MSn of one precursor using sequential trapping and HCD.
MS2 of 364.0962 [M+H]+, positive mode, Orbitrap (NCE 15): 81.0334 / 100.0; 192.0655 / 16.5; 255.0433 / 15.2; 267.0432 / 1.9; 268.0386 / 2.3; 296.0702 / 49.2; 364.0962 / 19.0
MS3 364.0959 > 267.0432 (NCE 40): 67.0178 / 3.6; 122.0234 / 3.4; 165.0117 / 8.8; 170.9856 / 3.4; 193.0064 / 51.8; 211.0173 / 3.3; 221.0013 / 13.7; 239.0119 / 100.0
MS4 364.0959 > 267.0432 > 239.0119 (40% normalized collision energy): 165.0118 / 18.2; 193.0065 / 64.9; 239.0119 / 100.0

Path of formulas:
C16H18N3O5S+ -(C5H7NO)-> C11H11N2O4S+ -(C2H4)-> C9H7N2O4S+
- What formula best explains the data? C16H17N3O5S
- Proposed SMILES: CCOC(=O)c1csc(NC(=O)C2CC(=O)N(Cc3ccco3)C2)n1
